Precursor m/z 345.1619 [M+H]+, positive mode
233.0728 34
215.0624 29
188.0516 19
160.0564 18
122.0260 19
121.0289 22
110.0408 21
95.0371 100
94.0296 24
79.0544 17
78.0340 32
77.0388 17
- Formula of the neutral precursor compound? C19H21FN2O3
- Proposed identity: N-(4-fluorophenyl)-2-(oxolan-3-yloxy)-N-(propan-2-yl)pyridine-4-carboxamide
- Resolved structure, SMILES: N(C(=O)c1ccnc(OC2CCOC2)c1)(c1ccc(F)cc1)C(C)C
- Which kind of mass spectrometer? Bruker timsTOF Pro 2
- Energy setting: 60 eV
- Collision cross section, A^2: 181.7
